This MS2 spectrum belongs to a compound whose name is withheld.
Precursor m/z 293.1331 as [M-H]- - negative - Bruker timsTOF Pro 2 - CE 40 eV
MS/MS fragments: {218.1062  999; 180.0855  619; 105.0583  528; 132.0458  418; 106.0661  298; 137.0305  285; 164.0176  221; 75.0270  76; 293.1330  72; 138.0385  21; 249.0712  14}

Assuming [M-H]-, subtracting the adduct gives 293.1331 + 1.0073 = 294.1404 Da for the neutral.
Taking C15H22N2O2S from the 26 candidates at 10 ppm (+0.6 ppm error, RDBE 6).
Peak-by-peak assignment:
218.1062 C12H14N2O2-, loss of C3H7S
180.0855 C10H14NS-, loss of C5H7NO2
164.0176 C8H6NOS-, loss of C7H15NO
137.0305 C7H7NS-, loss of C8H14NO2
132.0458 C8H6NO-, loss of C7H15NOS
106.0661 C7H8N-, loss of C8H13NO2S
105.0583 C7H7N-, loss of C8H14NO2S
Q: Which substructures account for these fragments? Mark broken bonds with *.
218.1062 *Cc1cccc(NC(=O)C2COCCN2)c1
180.0855 *Nc1cccc(CSC(C)C)c1
164.0176 *SCc1cccc(NC(*)=O)c1
137.0305 *Nc1cccc(CS*)c1
Candidate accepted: c1(CSC(C)C)cccc(NC(=O)C2COCCN2)c1, C15H22N2O2S.
